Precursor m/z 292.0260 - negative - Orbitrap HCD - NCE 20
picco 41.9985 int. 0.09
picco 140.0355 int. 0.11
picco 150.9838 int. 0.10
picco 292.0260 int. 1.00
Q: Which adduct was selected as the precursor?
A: [M-H]-
Q: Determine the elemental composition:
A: C11H10F3NO3S
Q: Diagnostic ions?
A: 41.9985 = cyanate
Q: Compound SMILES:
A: c1(C(=O)NCC2(C(=O)O)CC2)cscc1C(F)(F)F
